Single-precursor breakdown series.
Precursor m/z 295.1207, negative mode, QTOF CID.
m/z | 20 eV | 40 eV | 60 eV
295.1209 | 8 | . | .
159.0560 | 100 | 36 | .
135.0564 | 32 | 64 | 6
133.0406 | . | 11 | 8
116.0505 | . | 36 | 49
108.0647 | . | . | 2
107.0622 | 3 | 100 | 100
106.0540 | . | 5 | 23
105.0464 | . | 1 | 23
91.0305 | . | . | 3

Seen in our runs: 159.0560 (C9H7N2O-) tops the low-energy scan, 107.0622 (C6H7N2-) tops the high-energy scan.
{"adduct": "[M-H]-", "fragments": "159.0560 C9H7N2O-, 135.0564 C7H7N2O-, 133.0406 C7H5N2O-, 116.0505 C8H6N-, 107.0622 C6H7N2-, 106.0540 C6H6N2-, 105.0464 C6H5N2-", "formula": "C16H16N4O2", "smiles": "C1OCCC1(NC(=O)c1ccc(C#N)cc1C)c1ncc[nH]1", "name": "4-cyano-N-[3-(1H-imidazol-2-yl)oxolan-3-yl]-2-methylbenzamide"}
